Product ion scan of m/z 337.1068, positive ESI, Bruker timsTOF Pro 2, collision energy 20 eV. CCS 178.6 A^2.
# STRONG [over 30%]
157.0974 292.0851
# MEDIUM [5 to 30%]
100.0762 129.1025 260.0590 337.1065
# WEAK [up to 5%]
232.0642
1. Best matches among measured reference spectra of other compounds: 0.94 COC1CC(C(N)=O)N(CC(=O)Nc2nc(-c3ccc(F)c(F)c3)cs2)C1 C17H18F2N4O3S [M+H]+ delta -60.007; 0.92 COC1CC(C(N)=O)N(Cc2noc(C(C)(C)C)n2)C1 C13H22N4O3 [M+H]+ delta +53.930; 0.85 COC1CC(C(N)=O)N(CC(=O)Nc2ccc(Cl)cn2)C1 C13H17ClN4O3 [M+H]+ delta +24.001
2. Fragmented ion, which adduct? [M+H]+
3. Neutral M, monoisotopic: 336.0989
4. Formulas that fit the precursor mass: C15H17ClN4O3 (+1.8 ppm), C10H22F2N2O4S2 (+1.8 ppm), C15H19F3O3S (-3.5 ppm); 92 CHNOPSFCl formulas within 10 ppm
5. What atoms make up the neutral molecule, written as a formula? C15H17ClN4O3
6. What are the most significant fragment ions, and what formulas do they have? 292.0851 C14H15ClN3O2+, 260.0590 C13H11ClN3O+, 157.0974 C7H13N2O2+, 129.1025 C6H13N2O+, 100.0762 C5H10NO+
7. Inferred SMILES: COC1CC(C(N)=O)N(Cc2nnc(-c3ccccc3Cl)o2)C1
